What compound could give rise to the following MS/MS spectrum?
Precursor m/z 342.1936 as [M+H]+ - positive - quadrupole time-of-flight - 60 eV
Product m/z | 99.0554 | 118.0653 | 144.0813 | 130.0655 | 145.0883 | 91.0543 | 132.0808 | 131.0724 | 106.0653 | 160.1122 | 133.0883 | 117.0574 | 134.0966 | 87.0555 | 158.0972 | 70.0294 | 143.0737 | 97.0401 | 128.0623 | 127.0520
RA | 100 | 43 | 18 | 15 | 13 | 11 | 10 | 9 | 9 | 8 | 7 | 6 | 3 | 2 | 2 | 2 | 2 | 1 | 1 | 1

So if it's [M+H]+, the molecule itself is 342.1936 - 1.0073 = 341.1863 Da.
The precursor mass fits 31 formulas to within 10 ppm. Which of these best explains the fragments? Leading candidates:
C15H24FN5O3 0.0 ppm, 100%
C16H28N3O3P -1.5 ppm, 100%
C18H23N5O2 +3.4 ppm, 100%
C15H27N5O2S -6.5 ppm, 100%
Tied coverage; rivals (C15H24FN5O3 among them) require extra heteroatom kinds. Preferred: C18H23N5O2, +3.4 ppm, RDBE 10.
Key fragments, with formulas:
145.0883 C10H11N+, loss of C8H13N4O2
144.0813 C10H10N+, loss of C8H14N4O2
132.0808 C9H10N+, loss of C9H14N4O2
131.0724 C9H9N+, loss of C9H15N4O2
130.0655 C9H8N+, loss of C9H16N4O2
118.0653 C8H8N+, loss of C10H16N4O2
106.0653 C7H8N+, loss of C11H16N4O2
99.0554 C4H7N2O+, loss of C14H17N3O
91.0543 C7H7+, loss of C11H17N5O2; benzyl/tropylium
Fragment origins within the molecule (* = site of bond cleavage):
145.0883 *CN1c2ccccc2CC1C
144.0813 *CN1c2ccccc2CC1C
132.0808 *N1c2ccccc2CC1C
131.0724 *N1c2ccccc2CC1C
Solution: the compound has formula C18H23N5O2 and SMILES CC1Cc2ccccc2N1CCNC(=O)NCc1nc(C2CC2)no1.
